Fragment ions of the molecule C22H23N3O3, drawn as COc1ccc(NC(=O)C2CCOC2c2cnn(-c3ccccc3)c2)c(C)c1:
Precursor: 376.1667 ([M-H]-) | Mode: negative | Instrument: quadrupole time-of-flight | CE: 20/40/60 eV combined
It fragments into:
> 376.168 835 = C22H22N3O3-
> 361.150 39
> 361.144 174 = C21H19N3O3-
> 330.142 31
> 213.103 352 = C13H13N2O-
> 211.052 129 = C12H7N2O2-
> 183.093 475 = C12H11N2-
> 148.040 1000 = C8H6NO2-
> 120.044 390 = C7H6NO-
> 92.049 82 = C6H6N-
